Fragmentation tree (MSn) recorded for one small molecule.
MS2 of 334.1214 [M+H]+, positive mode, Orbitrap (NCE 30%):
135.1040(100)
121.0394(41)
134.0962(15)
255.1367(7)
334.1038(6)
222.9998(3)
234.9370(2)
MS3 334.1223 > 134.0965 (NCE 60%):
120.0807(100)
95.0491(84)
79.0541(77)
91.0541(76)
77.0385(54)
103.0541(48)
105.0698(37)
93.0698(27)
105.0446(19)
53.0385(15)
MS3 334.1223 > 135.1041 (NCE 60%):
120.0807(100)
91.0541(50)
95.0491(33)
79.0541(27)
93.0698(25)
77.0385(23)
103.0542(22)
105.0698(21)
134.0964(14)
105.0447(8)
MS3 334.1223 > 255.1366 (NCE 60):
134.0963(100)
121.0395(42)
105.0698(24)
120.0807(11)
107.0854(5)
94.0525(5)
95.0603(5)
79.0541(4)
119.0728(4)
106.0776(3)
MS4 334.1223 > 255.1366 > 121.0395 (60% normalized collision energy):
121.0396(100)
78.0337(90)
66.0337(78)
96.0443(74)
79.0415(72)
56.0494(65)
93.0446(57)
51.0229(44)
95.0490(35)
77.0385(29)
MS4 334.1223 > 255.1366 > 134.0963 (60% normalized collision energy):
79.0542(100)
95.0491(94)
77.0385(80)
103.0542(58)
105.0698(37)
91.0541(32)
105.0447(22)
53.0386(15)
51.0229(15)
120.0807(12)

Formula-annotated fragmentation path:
C16H20N3O3S+ -(C7H8N2O3S)-> C9H12N+
C16H20N3O3S+ -(C7H7N2O3S)-> C9H13N+
C16H20N3O3S+ -(CH3O2S)-> C15H17N3O+ -(C9H12N)-> C6H5N2O+
C16H20N3O3S+ -(CH3O2S)-> C15H17N3O+ -(C6H5N2O)-> C9H12N+
- MolecularFormula: C16H19N3O3S
- 2D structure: c1cncc(NC(=O)CN(c2cc(C)ccc2C)S(C)(=O)=O)c1
